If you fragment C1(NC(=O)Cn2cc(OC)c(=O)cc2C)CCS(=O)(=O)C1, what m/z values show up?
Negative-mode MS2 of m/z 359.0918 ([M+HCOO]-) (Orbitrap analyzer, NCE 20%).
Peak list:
low:
137.0713
mid:
313.0854
high:
195.0765, 44.9977
